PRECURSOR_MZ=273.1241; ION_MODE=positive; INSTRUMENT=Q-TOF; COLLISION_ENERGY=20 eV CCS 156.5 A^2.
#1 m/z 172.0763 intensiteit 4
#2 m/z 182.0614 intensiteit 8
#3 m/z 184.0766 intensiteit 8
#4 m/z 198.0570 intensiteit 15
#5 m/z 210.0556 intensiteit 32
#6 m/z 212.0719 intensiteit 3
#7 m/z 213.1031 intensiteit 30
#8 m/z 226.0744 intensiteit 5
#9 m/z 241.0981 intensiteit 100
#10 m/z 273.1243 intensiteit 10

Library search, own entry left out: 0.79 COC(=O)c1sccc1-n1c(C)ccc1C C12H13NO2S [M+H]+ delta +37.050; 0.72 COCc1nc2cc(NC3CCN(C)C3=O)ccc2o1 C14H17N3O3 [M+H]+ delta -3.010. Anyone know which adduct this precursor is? [M+H]+. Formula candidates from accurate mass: C15H16N2O3 (+2.7 ppm), C9H18F2N2O5 (-5.7 ppm), C15H16F4 (-7.3 ppm), C12H20N2O3S (-9.7 ppm); 27 CHNOPSFCl formulas within 10 ppm. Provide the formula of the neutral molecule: C15H16N2O3. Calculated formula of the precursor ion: C15H17N2O3+. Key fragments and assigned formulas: 241.0981 C14H13N2O2+, 226.0744 C13H10N2O2+, 213.1031 C13H13N2O+, 210.0556 C13H8NO2+, 198.0570 C12H8NO2+. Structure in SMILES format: c1cn(C)c(=O)cc1C(=O)Nc1cccc(COC)c1.
